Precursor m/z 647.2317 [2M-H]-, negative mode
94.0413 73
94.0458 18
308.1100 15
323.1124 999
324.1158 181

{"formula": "C15H15F3N4O", "fragments": "323.1124 C15H14F3N4O-, 94.0413 C4H4N3-", "smiles": "CC(NC(=O)C1(c2ccc(C(F)(F)F)cc2)CC1)c1nc[nH]n1", "instrument": "Bruker timsTOF Pro 2", "collision_energy": "stepped 20/40/60 eV", "ccs": "239.3"}
